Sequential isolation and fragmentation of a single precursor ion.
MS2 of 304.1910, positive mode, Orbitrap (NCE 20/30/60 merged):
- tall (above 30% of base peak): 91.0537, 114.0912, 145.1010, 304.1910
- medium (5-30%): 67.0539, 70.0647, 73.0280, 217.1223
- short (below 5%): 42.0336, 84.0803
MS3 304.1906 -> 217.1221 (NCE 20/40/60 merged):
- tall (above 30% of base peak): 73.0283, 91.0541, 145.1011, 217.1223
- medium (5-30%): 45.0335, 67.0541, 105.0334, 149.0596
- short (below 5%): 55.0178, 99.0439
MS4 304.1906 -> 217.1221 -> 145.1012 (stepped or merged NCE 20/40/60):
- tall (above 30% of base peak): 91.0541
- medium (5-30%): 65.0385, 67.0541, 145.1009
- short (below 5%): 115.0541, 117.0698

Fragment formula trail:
C18H26NO3+ -(C4H9NO)-> C14H17O2+ -(C3H4O2)-> C11H13+
adduct: [M+H]+
formula: C18H25NO3
smiles: O=C(OCCN1CCOCC1)C1(c2ccccc2)CCCC1
